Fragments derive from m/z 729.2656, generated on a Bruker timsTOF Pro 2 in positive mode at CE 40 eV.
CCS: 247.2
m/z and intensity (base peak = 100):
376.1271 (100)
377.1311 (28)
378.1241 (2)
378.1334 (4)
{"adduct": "[2M+Na]+", "neutral_mass": "353.1376", "formula": "C19H19N3O4", "precursor_ion": "C38H38N6NaO8+", "fragments": "376.1271 C19H19N3NaO4+"}
